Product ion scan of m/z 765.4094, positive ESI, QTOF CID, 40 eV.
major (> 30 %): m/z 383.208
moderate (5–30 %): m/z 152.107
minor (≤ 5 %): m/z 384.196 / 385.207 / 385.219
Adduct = [2M+H]+
Neutral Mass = 382.2005
Formula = C21H26N4O3
Groups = amide, secondary amine, benzene ring, piperidine, pyrrolidine
Smiles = O=C(CC1CC2CCC(C1)N2)Nc1ccc(OCc2noc(C3CC3)n2)cc1
